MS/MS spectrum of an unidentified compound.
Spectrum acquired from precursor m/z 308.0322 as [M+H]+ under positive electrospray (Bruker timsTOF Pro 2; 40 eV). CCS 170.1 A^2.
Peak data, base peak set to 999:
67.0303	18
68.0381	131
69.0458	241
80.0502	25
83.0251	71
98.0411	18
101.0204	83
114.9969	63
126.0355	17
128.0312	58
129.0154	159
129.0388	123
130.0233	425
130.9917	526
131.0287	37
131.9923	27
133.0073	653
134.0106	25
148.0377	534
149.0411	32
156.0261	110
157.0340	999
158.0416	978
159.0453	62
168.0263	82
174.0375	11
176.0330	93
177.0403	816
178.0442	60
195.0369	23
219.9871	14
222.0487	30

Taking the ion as [M+H]+, the neutral mass is 308.0322 - 1.0073 = 307.0249 Da.
Mass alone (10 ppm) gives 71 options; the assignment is C10H8F3N3O3S, error +3.5 ppm, RDBE 7.
Working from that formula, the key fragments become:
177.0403 C7H6F3NO+, loss of C3H3N2O2S
158.0416 C7H6F2NO+, loss of C3H3FN2O2S
156.0261 C7H4F2NO+, loss of C3H5FN2O2S
148.0377 C6H5F3N+, loss of C4H4N2O3S
69.0458 C3H5N2+, loss of C7H4F3NO3S
68.0381 C3H4N2+, loss of C7H5F3NO3S
Everything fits N-[2-hydroxy-5-(trifluoromethyl)phenyl]-1H-pyrazole-4-sulfonamide, C10H8F3N3O3S, SMILES O=S(=O)(Nc1cc(C(F)(F)F)ccc1O)c1cn[nH]c1.
